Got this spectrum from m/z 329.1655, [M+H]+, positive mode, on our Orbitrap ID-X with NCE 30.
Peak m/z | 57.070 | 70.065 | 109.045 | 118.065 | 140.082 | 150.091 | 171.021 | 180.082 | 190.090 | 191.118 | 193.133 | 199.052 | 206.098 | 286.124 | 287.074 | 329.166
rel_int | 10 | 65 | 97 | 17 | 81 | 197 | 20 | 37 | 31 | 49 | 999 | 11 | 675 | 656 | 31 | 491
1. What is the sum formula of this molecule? C19H21FN2O2
2. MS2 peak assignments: 286.124 C17H17FNO2+; 206.098 C12H13FNO+; 193.133 C11H17N2O+; 191.118 C11H15N2O+; 180.082 C10H11FNO+; 150.091 C9H12NO+; 109.045 C7H6F+; 70.065 C4H8N+
3. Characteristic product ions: 109.045 = fluorobenzyl
4. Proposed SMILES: COc1ccccc1N1CCN(C(=O)Cc2cccc(F)c2)CC1
